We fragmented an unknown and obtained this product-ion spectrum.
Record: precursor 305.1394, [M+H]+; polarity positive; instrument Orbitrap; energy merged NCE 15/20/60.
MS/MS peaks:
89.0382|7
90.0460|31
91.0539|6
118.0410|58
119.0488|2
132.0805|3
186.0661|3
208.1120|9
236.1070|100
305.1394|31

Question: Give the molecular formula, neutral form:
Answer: C18H16N4O
Question: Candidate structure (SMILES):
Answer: O=C(c1ccc(Cn2cncn2)cc1)N1CCc2ccccc21
Question: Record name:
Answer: 1-{4-[(1H-1,2,4-TRIAZOL-1-YL)METHYL]BENZOYL}-2,3-DIHYDRO-1H-INDOLE
